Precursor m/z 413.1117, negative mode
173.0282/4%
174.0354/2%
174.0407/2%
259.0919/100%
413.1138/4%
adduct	[M-H]-
formula	C20H22N4O2S2
precursor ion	C20H21N4O2S2-
smiles	Cc1cnc(CNC(=O)Cc2sc(N3CCOCC3)nc2-c2ccccc2)s1
instrument	Bruker timsTOF Pro 2
collision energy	20 eV
ccs	207.3
